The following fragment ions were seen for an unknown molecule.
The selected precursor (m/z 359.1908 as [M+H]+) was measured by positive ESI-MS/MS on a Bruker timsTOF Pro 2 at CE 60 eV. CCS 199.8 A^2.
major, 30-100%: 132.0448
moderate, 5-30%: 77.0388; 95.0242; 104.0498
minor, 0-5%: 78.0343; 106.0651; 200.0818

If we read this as [M+H]+, the neutral should be 359.1908 - 1.0073 = 358.1835 Da.
There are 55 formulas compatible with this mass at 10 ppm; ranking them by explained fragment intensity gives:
C14H21F3N8 -1.7 ppm, 100%
C19H26N4OS +2.2 ppm, 100%
C21H27ClN2O +6.5 ppm, 100%
No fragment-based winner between C19H26N4OS and C14H21F3N8; C19H26N4OS is assigned (+2.2 ppm, RDBE 9).
Explaining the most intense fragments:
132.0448 C8H6NO+, loss of C11H21N3S
106.0651 C7H8N+, loss of C12H19N3OS
104.0498 C7H6N+, loss of C12H21N3OS
95.0242 C4H3N2O+, loss of C15H24N2S
77.0388 C6H5+, loss of C13H22N4OS; phenyl
Proposed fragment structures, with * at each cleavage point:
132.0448 *Cc1cccc(NC(*)=O)c1
106.0651 *Cc1cccc(N*)c1
104.0498 *Cc1cccc(N*)c1
95.0242 *C(=O)c1cnn(*)c1
The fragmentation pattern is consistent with CC(C)(C)n1cc(C(=O)Nc2cccc(CN3CCSCC3)c2)cn1, formula C19H26N4OS.
